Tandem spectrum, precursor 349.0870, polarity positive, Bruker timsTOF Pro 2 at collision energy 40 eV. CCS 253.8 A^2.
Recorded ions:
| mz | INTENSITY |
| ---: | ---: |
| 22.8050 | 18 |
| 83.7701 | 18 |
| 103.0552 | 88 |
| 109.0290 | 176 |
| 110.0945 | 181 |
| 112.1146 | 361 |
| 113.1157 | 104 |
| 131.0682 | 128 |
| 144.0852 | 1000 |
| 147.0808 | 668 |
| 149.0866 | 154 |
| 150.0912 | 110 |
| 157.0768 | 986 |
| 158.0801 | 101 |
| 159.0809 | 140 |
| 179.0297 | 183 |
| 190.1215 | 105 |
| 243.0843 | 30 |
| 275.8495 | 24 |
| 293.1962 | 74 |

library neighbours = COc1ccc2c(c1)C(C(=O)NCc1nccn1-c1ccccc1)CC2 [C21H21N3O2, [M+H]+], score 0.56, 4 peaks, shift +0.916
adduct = [M+H]+
neutral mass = 348.0780
candidate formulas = C10H22Cl2N4O3S (+2.2 ppm), C16H16N2O5S (+5.0 ppm), C11H14F2N6O3S (-5.4 ppm); 115 CHNOPSFCl formulas within 10 ppm
formula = C16H16N2O5S
smiles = O=C1C(NC(=O)c2ccoc2C)CCN1c1sccc1C(=O)OC
